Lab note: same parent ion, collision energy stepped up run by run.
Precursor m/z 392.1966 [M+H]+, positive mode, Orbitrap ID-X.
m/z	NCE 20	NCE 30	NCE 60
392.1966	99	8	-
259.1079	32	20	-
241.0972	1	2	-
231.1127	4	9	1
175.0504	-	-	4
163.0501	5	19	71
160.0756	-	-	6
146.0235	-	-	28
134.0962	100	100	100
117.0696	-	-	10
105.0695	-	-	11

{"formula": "C23H25N3O3", "smiles": "O=C(CCCCCn1c(=O)[nH]c2ccccc2c1=O)N1CCc2ccccc2C1"}
